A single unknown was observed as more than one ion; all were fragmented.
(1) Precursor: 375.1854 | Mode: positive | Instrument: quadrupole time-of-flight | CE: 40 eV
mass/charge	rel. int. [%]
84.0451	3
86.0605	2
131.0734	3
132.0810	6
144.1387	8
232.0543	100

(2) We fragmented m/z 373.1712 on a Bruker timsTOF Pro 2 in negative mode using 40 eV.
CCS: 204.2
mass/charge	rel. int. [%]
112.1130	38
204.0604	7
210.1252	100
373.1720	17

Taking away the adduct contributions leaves 374.1781 from 375.1854 as [M+H]+; 374.1785 from 373.1712 as [M-H]-.
Question: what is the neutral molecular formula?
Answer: C19H26N4O2S
Question: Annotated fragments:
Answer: from the [M-H]- precursor, 204.0604 C10H10N3S-, 112.1130 C7H14N-
Question: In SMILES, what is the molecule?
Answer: CC(C)C1CN(C(=O)Nc2nnc(-c3cc(C)cc(C)c3)s2)CCCO1
